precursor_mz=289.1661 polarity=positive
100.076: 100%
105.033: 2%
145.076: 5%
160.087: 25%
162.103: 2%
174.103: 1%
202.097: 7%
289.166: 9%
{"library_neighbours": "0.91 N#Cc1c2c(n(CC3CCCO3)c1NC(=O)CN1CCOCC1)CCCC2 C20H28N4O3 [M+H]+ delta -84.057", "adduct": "[M+H]+", "candidate_formulas": "C7H22ClFN8O (-0.3 ppm), C15H20N4O2 (+0.7 ppm), C12H21FN4O3 (-3.3 ppm); 8 CHNOPSFCl formulas within 5 ppm", "formula": "C15H20N4O2", "rdbe": "8", "smiles": "Cn1c(CNC(=O)CN2CCOCC2)nc2ccccc21", "instrument": "Orbitrap ID-X", "collision_energy": "NCE 30"}
